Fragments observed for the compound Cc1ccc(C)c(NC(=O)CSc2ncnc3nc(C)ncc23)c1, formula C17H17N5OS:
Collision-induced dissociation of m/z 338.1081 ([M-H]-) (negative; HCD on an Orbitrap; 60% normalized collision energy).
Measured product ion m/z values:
57.9752 3 CNS-
157.0511 4
159.0669 4
161.0462 18
169.0764 6
177.0233 100 C7H5N4S-
196.0872 20
237.1138 9
264.1246 22
